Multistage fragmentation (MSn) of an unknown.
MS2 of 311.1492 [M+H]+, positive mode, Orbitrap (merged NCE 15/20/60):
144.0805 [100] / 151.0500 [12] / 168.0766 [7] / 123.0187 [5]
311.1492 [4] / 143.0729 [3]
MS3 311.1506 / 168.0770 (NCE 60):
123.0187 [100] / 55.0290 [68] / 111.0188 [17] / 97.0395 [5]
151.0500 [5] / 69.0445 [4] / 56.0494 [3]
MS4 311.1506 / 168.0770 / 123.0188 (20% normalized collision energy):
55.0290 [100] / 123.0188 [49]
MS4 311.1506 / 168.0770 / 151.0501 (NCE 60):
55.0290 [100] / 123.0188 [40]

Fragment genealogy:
C17H19N4O2+, minus C10H9N gives C7H10N3O2+, minus C2H7N gives C5H3N2O2+
C17H19N4O2+, minus C10H9N gives C7H10N3O2+, minus H3N gives C7H7N2O2+
- Chemical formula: C17H18N4O2
- Putative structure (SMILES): Cc1cc2cc(CNC(=O)c3cnn4c3OCCC4)ccc2[nH]1
